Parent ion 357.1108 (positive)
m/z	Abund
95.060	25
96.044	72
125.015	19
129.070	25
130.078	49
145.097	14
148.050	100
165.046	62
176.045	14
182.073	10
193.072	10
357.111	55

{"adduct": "[M+H]+", "neutral_mass": "356.1040", "candidate_formulas": "C15H21Cl2F3N2 (+0.4 ppm), C14H15F3N6S (+1.2 ppm), C13H22F2N2O3S2 (-1.3 ppm), C18H17ClN4O2 (-1.3 ppm); 52 CHNOPSFCl formulas within 5 ppm", "formula": "C18H17ClN4O2", "smiles": "O=C(Cn1nc2ccccn2c1=O)N1CCCC1c1ccccc1Cl", "instrument": "Orbitrap ID-X", "collision_energy": "NCE 20/30/60 merged"}
